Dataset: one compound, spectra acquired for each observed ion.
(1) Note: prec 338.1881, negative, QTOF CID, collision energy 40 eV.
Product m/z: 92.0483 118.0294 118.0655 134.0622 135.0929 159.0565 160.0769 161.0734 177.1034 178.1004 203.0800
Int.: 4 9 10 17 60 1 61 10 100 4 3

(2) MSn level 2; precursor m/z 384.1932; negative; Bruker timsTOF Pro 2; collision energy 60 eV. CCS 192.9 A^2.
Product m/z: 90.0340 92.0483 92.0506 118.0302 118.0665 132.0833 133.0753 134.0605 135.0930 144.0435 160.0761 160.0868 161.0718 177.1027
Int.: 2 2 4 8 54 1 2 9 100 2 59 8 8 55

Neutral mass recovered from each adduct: 339.1954 from 338.1881 as [M-H]-; 339.1950 from 384.1932 as [M+HCOO]-.
- Identify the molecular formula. C20H25N3O2
- Main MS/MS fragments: from the [M-H]- precursor, 177.1034 C10H13N2O-; 161.0734 C9H9N2O-; 160.0769 C10H10NO-; 135.0929 C8H11N2-; 134.0622 C8H8NO-
- Give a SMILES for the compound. CC(=O)Nc1cccc(C(C)NC(=O)NC(C)c2ccc(C)cc2)c1
